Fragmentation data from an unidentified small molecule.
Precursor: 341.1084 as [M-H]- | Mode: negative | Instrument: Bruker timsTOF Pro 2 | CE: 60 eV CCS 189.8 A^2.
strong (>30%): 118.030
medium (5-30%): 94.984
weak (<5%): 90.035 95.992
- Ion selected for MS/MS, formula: C17H17N4O2S-
- What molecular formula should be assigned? C17H18N4O2S
- How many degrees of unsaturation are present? 11
- Which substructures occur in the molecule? phenol, benzene ring, thiazole
- Candidate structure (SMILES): CCC1(Cn2cc(-c3csc(-c4ccccc4O)n3)nn2)COC1
- Common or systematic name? 2-(4-{1-[(3-ethyloxetan-3-yl)methyl]-1H-1,2,3-triazol-4-yl}-1,3-thiazol-2-yl)phenol
